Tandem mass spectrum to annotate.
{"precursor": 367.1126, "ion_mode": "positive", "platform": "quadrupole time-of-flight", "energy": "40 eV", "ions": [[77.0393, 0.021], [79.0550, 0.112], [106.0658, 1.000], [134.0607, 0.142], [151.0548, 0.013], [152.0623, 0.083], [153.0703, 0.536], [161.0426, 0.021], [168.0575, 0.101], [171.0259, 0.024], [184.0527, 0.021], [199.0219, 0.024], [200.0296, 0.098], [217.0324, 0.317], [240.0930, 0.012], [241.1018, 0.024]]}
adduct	[M+H]+
neutral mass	366.1038
fragments	217.0324 C12H9O2S+; 153.0703 C12H9+; 106.0658 C7H8N+
diagnostic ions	77.0393 = phenyl
formula	C20H18N2O3S
smiles	NC(=O)C(NS(=O)(=O)c1ccccc1-c1ccccc1)c1ccccc1
